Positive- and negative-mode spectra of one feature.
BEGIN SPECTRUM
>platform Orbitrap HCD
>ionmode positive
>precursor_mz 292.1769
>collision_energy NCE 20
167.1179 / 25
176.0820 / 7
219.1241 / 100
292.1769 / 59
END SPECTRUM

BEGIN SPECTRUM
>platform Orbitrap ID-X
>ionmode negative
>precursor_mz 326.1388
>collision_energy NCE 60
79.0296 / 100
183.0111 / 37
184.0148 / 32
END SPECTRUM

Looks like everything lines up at 291.1696 from 292.1769 as [M+H]+; 291.1694 from 326.1388 as [M+Cl]- neutral.
Formula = C14H21N5O2
Fragments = from the [M+Cl]- precursor, 79.0296 C4H3N2-
Smiles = CN(C)C(=O)CN1CCC(NC(=O)c2ccnnc2)CC1
